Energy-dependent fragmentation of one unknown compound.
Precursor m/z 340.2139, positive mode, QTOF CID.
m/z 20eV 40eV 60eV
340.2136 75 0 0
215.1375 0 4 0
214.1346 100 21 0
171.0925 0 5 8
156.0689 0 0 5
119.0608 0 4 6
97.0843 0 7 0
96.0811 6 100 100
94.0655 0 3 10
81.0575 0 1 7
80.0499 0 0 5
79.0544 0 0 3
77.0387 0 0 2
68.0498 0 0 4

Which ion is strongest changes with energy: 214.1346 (C13H16N3+) at the low end, 96.0811 (C6H10N+) at the high end.
ADDUCT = [M+H]+
FRAGMENTS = 214.1346 C13H16N3+, 96.0811 C6H10N+, 94.0655 C6H8N+
FORMULA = C19H25N5O
SMILES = c1(C2CCN(Cc3nc(CCCC)no3)CC2)nc2ccccc2[nH]1
